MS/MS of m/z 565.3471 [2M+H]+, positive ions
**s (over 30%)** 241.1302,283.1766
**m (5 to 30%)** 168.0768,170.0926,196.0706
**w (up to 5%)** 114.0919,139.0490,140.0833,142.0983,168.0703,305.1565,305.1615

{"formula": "C13H22N4O3", "smiles": "CCN(C(=O)N1CCN2C(=O)C(=O)NCC2C1)C(C)C", "name": "N-ethyl-6,7-dioxo-N-(propan-2-yl)-octahydro-1H-[1,4]diazino[1,2-a]pyrazine-2-carboxamide", "instrument": "Bruker timsTOF Pro 2", "collision_energy": "20/40/60 eV combined", "ccs": "235.4"}
